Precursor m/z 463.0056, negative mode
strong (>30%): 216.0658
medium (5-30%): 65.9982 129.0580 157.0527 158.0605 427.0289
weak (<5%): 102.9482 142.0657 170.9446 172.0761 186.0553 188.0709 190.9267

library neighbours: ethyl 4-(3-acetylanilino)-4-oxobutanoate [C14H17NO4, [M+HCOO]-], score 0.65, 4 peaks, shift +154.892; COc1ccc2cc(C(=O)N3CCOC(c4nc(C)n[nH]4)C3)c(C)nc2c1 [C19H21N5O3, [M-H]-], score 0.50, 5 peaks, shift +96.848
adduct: [M+Cl]-
neutral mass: 428.0372
formula: C20H17BrN2O4
precursor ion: C20H17BrClN2O4-
fragments: 427.0289 C20H16BrN2O4-; 216.0658 C12H10NO3-; 158.0605 C10H8NO-; 129.0580 C9H7N-
rdbe: 13
smiles: O=C(COc1cc(C(=O)OC)nc2ccc(C)cc12)Nc1ccc(Br)cc1
instrument: Orbitrap ID-X, MSn scans merged into one pseudo-MS2
collision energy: merged NCE 15/20/40/60
